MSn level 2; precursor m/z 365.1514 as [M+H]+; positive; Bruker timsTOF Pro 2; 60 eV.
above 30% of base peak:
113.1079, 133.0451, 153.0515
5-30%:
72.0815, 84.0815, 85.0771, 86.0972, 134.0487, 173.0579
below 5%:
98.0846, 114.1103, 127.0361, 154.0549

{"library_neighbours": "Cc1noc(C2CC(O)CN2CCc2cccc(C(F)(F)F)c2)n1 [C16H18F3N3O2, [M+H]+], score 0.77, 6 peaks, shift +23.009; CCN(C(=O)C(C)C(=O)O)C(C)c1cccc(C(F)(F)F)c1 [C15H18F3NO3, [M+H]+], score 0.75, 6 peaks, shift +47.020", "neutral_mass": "364.1432", "formula": "C16H23F3N2O2S", "fragments": "153.0515 C9H7F2+, 133.0451 C9H6F+, 113.1079 C6H13N2+, 86.0972 C5H12N+, 85.0771 C4H9N2+", "name": "1-(propan-2-yl)-4-{2-[4-(trifluoromethyl)phenyl]ethanesulfonyl}piperazine", "smiles": "CC(C)N1CCN(S(=O)(=O)CCc2ccc(C(F)(F)F)cc2)CC1"}
